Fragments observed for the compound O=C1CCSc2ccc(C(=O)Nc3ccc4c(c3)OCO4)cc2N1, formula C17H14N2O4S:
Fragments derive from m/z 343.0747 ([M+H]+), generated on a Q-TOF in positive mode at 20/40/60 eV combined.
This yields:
206.0273   100 C10H8NO2S+ | 343.0748   76 C17H15N2O4S+ | 122.0063   12 C6H4NS+ | 178.0324   11 C9H8NOS+ |
151.0208   10 C8H7OS+ | 152.0171   10 C7H6NOS+ | 136.0219   7 C7H6NS+ | 124.0221   6 C6H6NS+ |
150.0374   5 C8H8NS+ | 180.0477   5 C9H10NOS+ | 117.0577   5 C8H7N+ | 136.0395   5 C7H6NO2+ |
150.0013   4 C7H4NOS+ | 122.9903   3 | 94.9955   3 | 289.0646   3 C14H13N2O3S+ |
123.0267   2 C7H7S+ | 92.0498   2 C6H6N+ | 177.9958   2 C8H4NO2S+
CCS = 185.2
